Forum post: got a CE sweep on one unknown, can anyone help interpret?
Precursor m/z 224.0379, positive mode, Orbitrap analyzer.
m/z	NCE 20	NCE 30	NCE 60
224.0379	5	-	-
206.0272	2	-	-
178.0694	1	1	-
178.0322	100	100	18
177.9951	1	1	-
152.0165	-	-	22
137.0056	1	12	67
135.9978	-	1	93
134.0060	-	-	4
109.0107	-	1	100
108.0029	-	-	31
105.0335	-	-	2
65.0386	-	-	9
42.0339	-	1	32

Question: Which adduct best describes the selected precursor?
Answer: [M+H]+
Question: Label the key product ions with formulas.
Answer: 178.0322 C9H8NOS+; 152.0165 C7H6NOS+
Question: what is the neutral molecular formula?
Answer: C10H9NO3S
Question: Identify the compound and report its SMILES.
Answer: c12ccccc1c(=O)n(C(C)C(=O)O)s2
